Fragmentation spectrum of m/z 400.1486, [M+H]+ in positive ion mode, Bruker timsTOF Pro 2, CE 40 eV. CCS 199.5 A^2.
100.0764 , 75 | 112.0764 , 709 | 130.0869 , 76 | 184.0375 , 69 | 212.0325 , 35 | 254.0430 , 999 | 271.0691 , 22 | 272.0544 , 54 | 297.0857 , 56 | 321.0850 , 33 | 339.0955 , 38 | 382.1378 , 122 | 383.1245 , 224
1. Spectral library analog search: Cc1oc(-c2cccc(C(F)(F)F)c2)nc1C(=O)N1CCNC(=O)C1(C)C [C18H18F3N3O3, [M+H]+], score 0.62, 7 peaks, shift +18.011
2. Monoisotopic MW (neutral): 399.1406
3. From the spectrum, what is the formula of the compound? C18H20F3N3O4
4. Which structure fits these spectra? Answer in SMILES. o1c(-c2cccc(C(F)(F)F)c2)nc(C(=O)NCC2(CO)COCCN2)c1C
